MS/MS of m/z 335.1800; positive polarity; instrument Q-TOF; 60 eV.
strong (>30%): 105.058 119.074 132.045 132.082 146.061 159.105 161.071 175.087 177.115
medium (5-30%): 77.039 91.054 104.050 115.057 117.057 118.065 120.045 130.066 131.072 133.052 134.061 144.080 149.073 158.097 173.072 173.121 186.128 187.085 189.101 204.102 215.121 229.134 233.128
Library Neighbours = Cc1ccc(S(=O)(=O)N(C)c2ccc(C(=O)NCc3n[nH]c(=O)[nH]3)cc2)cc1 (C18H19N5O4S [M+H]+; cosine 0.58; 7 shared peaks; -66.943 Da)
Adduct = [M+H]+
Formula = C18H26N2O2S
Smiles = CCCC1SCCN1C(=O)c1ccc(N2CCC(O)CC2)cc1
